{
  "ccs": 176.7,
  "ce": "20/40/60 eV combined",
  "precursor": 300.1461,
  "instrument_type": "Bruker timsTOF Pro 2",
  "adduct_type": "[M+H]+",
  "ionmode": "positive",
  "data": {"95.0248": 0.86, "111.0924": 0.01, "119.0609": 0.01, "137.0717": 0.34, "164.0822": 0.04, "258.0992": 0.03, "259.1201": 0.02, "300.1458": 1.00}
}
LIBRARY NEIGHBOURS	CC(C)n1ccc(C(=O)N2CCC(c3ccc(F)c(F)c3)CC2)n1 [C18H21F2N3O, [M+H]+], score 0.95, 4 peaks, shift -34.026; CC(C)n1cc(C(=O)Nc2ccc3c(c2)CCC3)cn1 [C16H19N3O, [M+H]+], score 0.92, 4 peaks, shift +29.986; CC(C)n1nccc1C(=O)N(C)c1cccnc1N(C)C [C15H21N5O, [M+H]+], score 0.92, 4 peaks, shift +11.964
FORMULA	C15H17N5O2
FRAGMENTS	164.0822 C8H10N3O+, 137.0717 C7H9N2O+, 95.0248 C4H3N2O+
SMILES	CC(C)n1cc(C(=O)Nc2cn(C)nc2-c2ccco2)cn1
